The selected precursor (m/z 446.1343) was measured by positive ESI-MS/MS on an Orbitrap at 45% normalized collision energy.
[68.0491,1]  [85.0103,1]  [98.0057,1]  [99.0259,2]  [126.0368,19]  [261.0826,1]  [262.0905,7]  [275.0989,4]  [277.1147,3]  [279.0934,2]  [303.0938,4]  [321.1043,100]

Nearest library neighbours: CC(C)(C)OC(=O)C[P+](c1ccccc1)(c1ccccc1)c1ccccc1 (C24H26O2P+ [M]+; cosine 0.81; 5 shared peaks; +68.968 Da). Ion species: [M]+. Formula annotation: C26H25NO2PS+. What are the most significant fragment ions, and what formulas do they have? 321.1043 C20H18O2P+; 303.0938 C20H16OP+; 275.0989 C19H16P+; 126.0368 C6H8NS+. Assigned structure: c1ccccc1[P+](CC(=O)OCCc1scnc1C)(c1ccccc1)c1ccccc1.
